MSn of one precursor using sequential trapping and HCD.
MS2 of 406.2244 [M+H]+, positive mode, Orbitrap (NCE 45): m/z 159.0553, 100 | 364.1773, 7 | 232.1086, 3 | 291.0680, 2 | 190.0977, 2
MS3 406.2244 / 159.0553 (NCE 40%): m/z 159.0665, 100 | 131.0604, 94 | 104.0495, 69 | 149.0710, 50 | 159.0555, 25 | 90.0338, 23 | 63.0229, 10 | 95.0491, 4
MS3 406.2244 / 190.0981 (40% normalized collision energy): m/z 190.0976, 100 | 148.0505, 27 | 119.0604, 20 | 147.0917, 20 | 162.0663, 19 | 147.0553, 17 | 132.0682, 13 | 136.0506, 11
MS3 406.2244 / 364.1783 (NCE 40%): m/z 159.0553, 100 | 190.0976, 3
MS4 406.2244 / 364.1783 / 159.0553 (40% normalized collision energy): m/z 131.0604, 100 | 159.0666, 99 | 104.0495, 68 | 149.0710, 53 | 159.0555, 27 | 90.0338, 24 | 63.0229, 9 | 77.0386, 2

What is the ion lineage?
C23H28N5O2+, minus C14H21N3O gives C9H7N2O+
C23H28N5O2+, minus C13H16N2O gives C10H12N3O+
C23H28N5O2+, minus C3H6 gives C20H22N5O2+, minus C11H15N3O gives C9H7N2O+
{"formula": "C23H27N5O2", "smiles": "Cc1nc2ccc(C(=O)N3CCC4(CC3)CC(=O)c3c(cnn3C(C)C)C4)cc2[nH]1"}
